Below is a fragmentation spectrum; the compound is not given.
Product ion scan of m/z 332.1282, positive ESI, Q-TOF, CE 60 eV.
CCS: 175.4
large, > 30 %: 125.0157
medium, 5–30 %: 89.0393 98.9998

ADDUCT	[M+H]+
NEUTRAL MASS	331.1200
FRAGMENTS	125.0157 C7H6Cl+, 89.0393 C7H5+
DIAGNOSTIC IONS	125.0157 = chlorobenzyl
FORMULA	C16H18ClN5O
GROUPS	amide; tertiary amine; aniline nitrogen; benzene ring; piperazine; aryl chloride
SMILES	NC(=O)c1cncc(N2CCN(Cc3ccc(Cl)cc3)CC2)n1
NAME	6-{4-[(4-chlorophenyl)methyl]piperazin-1-yl}pyrazine-2-carboxamide
